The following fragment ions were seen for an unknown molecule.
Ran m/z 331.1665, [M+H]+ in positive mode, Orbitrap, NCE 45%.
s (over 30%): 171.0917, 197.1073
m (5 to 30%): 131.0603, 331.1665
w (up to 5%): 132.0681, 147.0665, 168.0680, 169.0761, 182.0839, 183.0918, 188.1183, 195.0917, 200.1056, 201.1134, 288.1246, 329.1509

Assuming [M+H]+, what neutral mass results? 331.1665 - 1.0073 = 330.1592 Da.
How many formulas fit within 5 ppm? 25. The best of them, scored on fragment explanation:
C19H18N6 -0.2 ppm, 100%
C9H24FN6O4P +3.5 ppm, 88%
C16H19FN6O -3.7 ppm, 98%
C18H22N2O4 +3.8 ppm, 92%
C8H21ClF2N10 -4.5 ppm, 84%
Taking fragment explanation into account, C19H18N6 ranks highest (-0.2 ppm; RDBE 14).
With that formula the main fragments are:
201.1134 C11H13N4+, loss of C8H6N2
200.1056 C11H12N4+, loss of C8H7N2
197.1073 C13H13N2+, loss of C6H6N4
195.0917 C13H11N2+, loss of C6H8N4
183.0918 C12H11N2+, loss of C7H8N4
171.0917 C11H11N2+, loss of C8H8N4
169.0761 C11H9N2+, loss of C8H10N4
131.0603 C8H7N2+, loss of C11H12N4
Matched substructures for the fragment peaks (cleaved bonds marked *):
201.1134 *C1CCN(c2nccn3nccc23)CC1
200.1056 *C1CCN(c2nccn3nccc23)CC1
197.1073 *CCC(CC*)c1ccc2cccnc2n1
195.0917 *CCC(CC*)c1ccc2cccnc2n1
Taken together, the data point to 2-(1-{pyrazolo[1,5-a]pyrazin-4-yl}piperidin-4-yl)-1,8-naphthyridine (C19H18N6; c1cnc2nc(C3CCN(c4nccn5nccc45)CC3)ccc2c1).
